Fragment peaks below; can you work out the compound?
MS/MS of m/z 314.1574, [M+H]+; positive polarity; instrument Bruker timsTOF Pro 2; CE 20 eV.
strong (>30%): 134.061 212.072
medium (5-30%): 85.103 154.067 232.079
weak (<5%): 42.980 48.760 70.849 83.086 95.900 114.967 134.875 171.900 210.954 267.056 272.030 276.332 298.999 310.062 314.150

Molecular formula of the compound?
C16H21F2NO3
Structure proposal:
Cc1cccc(OC(F)F)c1NC(=O)COC1CCCCC1
